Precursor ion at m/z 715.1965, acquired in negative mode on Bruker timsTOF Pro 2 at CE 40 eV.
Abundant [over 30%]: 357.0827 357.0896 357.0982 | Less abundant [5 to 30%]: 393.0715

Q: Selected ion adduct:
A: [2M-H]-
Q: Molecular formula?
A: C15H22N2O4S2
Q: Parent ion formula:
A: C30H43N4O8S4-
